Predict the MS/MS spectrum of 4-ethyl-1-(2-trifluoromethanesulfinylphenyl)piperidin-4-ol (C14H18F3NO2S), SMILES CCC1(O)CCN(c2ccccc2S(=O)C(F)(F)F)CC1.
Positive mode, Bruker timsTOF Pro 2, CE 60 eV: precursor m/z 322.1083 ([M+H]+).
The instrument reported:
pk 93.058 2, pk 96.003 7, pk 104.050 8 (C7H6N+), pk 109.011 8 (C6H5S+), pk 123.014 8 (C6H5NS+), pk 124.021 5 (C6H6NS+), pk 125.030 4 (C6H7NS+), pk 136.022 100 (C7H6NS+), pk 149.029 2 (C8H7NS+), pk 153.025 14 (C7H7NOS+), pk 162.038 5 (C9H8NS+), pk 173.030 2 (C10H7NS+), pk 188.053 3 (C11H10NS+), pk 218.100 4
